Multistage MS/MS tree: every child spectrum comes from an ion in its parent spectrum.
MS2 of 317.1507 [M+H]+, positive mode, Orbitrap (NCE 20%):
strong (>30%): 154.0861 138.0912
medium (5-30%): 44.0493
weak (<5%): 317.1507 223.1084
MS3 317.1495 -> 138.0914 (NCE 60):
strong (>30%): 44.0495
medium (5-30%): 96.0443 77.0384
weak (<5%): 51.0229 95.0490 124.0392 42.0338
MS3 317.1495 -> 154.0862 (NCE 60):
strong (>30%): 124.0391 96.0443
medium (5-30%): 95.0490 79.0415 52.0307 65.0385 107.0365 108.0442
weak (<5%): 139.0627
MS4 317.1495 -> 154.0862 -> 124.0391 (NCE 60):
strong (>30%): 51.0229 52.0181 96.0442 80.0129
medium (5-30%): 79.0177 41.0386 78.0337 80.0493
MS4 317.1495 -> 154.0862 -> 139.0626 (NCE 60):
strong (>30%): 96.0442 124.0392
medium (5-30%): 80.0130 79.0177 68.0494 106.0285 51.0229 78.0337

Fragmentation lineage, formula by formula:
C17H21N2O4+ -(C9H9NO3)-> C8H12NO+
C17H21N2O4+ -(C9H9NO2)-> C8H12NO2+ -(C2H6)-> C6H6NO2+
C17H21N2O4+ -(C9H9NO2)-> C8H12NO2+ -(CH3)-> C7H9NO2+
FORMULA: C17H20N2O4
SMILES: C(=O)(NCCOc1ccccc1)Nc1ccc(OC)cc1OC
